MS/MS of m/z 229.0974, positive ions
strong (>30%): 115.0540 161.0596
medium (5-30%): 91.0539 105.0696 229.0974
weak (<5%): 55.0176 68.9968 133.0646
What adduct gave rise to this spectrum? [M+H]+
So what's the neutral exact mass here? 228.0899
Formulas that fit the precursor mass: C13H12N2O2 (+1.1 ppm), C6H12N8S (-1.9 ppm), C8H15F3N2S (-3.0 ppm), C7H18Cl2N4 (-3.2 ppm), C10H16ClF3 (+3.8 ppm); 8 CHNOPSFCl formulas within 5 ppm
Which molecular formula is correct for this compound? C13H12N2O2
What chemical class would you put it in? Phenylpropanoids and polyketides > Cinnamic acids and derivatives > Cinnamic acids
Identify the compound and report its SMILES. O=C(O)C=Cc1ccc(Cn2ccnc2)cc1
What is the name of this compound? ozagrel
MS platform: Orbitrap ID-X
Collision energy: stepped or merged NCE 20/30/60
